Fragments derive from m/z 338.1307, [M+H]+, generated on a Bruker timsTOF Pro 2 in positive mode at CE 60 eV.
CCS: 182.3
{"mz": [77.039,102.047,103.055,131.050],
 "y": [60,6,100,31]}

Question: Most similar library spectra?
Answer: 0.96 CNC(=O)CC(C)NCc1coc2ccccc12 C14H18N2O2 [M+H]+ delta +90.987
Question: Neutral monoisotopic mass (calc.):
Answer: 337.1227
Question: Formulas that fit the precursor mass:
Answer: C19H16FN3O2 (+2.3 ppm), C11H23N5O3S2 (-2.4 ppm), C9H22F3N5OS2 (+4.9 ppm), C11H23ClF3N3OS (+9.4 ppm), C9H20FN9S2 (-9.8 ppm); 63 CHNOPSFCl formulas within 10 ppm
Question: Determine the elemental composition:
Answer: C19H16FN3O2
Question: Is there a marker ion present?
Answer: 77.039 = phenyl
Question: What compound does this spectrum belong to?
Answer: 4-ethenyl-N-{1-[3-(3-fluorophenyl)-1,2,4-oxadiazol-5-yl]ethyl}benzamide
Question: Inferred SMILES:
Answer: C=Cc1ccc(C(=O)NC(C)c2nc(-c3cccc(F)c3)no2)cc1
